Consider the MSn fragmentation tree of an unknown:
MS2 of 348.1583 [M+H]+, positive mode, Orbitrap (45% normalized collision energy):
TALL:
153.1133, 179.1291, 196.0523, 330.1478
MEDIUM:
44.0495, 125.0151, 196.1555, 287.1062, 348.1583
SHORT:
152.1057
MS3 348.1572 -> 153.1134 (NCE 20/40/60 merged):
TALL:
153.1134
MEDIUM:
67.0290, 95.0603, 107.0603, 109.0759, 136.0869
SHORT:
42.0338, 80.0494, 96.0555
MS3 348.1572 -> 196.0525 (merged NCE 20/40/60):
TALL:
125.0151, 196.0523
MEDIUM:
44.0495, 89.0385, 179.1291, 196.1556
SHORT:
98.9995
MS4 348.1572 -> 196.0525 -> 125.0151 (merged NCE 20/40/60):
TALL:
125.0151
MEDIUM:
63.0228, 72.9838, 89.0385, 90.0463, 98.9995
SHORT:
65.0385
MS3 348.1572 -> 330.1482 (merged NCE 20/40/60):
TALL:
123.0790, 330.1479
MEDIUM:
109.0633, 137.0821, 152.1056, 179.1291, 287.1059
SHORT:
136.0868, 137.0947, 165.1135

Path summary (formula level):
C17H23ClN5O+ -(C10H10ClNO)-> C7H13N4+
C17H23ClN5O+ -(C7H12N4)-> C10H11ClNO+ -(C3H5NO)-> C7H6Cl+
C17H23ClN5O+ -(H2O)-> C17H21ClN5+
FORMULA: C17H22ClN5O
SMILES: Cc1cc(N(C)C)nc(NCCNC(=O)Cc2ccc(Cl)cc2)n1
